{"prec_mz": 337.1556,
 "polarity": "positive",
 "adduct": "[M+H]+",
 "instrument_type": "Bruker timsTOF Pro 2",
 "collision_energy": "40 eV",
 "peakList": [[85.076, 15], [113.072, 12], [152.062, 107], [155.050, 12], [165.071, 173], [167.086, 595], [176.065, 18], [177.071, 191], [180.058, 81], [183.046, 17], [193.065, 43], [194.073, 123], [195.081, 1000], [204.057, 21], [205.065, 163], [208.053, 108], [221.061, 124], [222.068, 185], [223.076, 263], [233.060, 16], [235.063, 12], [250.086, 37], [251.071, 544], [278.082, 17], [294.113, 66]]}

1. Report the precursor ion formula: C20H21N2O3+
2. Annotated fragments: 251.071 C16H11O3+; 223.076 C15H11O2+; 222.068 C15H10O2+; 205.065 C15H9O+; 195.081 C14H11O+; 177.071 C14H9+; 167.086 C13H11+; 165.071 C13H9+
3. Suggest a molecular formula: C20H20N2O3
4. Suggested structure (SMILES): COc1ccccc1-c1cccc2cc(C(=O)N3CCNCC3)oc12
